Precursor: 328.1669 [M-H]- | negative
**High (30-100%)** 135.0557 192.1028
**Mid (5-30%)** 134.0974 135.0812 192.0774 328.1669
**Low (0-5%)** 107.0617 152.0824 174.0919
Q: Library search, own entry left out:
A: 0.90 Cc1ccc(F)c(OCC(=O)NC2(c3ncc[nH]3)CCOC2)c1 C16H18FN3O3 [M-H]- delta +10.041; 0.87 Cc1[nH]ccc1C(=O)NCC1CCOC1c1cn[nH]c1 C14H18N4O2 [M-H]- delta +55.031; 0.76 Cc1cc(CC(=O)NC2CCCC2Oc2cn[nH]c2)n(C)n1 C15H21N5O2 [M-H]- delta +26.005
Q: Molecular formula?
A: C18H23N3O3
Q: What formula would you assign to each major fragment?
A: 192.1028 C11H14NO2-, 192.0774 C9H10N3O2-, 135.0812 C9H11O-, 135.0557 C7H7N2O-, 134.0974 C9H12N-
Q: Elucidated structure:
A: Cc1cc(C)c(OCC(=O)NC2(c3ncc[nH]3)CCOC2)c(C)c1
Q: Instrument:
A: Bruker timsTOF Pro 2
Q: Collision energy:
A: 20 eV
Q: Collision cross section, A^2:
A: 181.6
